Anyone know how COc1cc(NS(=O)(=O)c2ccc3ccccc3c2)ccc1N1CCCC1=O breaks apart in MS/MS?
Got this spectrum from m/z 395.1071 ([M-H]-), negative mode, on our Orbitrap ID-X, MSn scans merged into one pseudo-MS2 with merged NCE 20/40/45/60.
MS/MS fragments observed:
44.9980 (195), 78.0349 (113), 90.0349 (84), 92.0142 (342), 120.0455 (95), 132.0329 (226), 133.0407 (266), 259.0873 (244), 289.1105 (742), 310.0538 (96), 323.0489 (252), 395.1069 (999)
